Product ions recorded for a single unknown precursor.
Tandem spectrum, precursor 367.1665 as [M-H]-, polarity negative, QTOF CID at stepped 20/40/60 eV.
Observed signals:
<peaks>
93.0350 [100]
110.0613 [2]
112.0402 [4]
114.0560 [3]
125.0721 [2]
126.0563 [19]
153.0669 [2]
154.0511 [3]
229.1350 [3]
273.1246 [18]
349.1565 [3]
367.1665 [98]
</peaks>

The [M-H]- assignment implies a neutral mass of 367.1665 + 1.0073 = 368.1738 Da.
Accurate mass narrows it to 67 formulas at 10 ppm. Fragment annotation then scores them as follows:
C21H24N2O4 +0.5 ppm, 100%
C14H24N8O2S -1.4 ppm, 100%
C11H22F2N8O4 +1.5 ppm, 100%
Coverage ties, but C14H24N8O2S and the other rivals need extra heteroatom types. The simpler C21H24N2O4 is right (+0.5 ppm; RDBE 11).
Annotated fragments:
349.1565 C21H21N2O3-, loss of water (H2O)
273.1246 C15H17N2O3-, loss of C6H6O
229.1350 C14H17N2O-, loss of C7H6O3
154.0511 C7H8NO3-, loss of C14H15NO
126.0563 C6H8NO2-, loss of C15H15NO2
114.0560 C5H8NO2-, loss of C16H15NO2
112.0402 C5H6NO2-, loss of C16H17NO2
93.0350 C6H5O-, loss of C15H18N2O3
Q: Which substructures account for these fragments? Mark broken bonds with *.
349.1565 *C(=O)C1CCCN1CC(=O)NCc1ccccc1COc1ccccc1
273.1246 *Cc1ccccc1CNC(=O)CN1CCCC1C(=O)O
229.1350 *Cc1ccccc1CNC(=O)CN1CCCC1*
154.0511 *C(=O)CN1CCCC1C(=O)O
Correct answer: O=C(CN1CCCC1C(=O)O)NCc1ccccc1COc1ccccc1 with formula C21H24N2O4
